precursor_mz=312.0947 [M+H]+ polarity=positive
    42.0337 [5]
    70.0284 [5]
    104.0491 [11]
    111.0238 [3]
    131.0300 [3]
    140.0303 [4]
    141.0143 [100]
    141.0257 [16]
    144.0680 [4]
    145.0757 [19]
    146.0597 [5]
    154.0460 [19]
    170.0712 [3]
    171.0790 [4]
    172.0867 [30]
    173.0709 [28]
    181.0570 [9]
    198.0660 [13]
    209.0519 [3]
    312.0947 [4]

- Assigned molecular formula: C17H11F2N3O
- Major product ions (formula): 198.0660 C11H8N3O+, 172.0867 C10H10N3+, 171.0790 C10H9N3+, 141.0143 C7H3F2O+, 140.0303 C7H4F2N+
- Suggested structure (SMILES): O=C(Nc1cnc(-c2ccccc2)nc1)c1ccc(F)c(F)c1
- Which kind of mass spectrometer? Orbitrap ID-X
- CE: 60% (normalized)
